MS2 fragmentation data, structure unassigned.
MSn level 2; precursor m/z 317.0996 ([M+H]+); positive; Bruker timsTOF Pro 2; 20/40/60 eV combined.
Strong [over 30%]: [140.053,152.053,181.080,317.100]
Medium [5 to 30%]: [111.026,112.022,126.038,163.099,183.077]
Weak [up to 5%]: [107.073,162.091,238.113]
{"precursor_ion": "C13H21N2O3S2+", "formula": "C13H20N2O3S2", "smiles": "Cc1nc2c(s1)C(N(C)C(=O)C(C)S(C)(=O)=O)CCC2"}
